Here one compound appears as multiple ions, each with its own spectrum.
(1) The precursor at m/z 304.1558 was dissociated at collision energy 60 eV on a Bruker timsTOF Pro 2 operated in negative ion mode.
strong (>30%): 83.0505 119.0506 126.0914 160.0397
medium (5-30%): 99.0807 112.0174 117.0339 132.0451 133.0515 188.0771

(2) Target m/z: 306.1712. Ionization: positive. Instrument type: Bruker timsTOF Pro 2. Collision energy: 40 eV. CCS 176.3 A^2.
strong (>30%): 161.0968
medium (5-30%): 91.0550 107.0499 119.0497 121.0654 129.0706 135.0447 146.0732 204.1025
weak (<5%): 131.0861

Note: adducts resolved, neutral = 305.1631 from 304.1558 as [M-H]-, 305.1639 from 306.1712 as [M+H]+.
Formula	C17H23NO4
Fragments	from the [M-H]- precursor, 132.0451 C8H6NO-; 126.0914 C7H12NO-; 119.0506 C8H7O-; 117.0339 C8H5O-; 83.0505 C5H7O-
Smiles	COc1ccc(C2CCN(C(=O)CC(C)(C)C(=O)O)C2)cc1
